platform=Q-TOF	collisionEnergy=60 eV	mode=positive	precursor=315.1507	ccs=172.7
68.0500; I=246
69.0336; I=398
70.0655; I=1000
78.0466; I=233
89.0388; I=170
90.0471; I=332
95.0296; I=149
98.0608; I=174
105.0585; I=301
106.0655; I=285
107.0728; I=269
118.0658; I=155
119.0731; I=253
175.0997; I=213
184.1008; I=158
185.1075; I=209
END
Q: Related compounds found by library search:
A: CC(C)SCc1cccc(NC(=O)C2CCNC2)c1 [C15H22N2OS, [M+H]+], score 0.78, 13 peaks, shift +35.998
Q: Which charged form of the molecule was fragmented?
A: [M+H]+
Q: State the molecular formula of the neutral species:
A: C18H19FN2O2
Q: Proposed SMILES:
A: O=C(Nc1cccc(COc2cccc(F)c2)c1)C1CCNC1
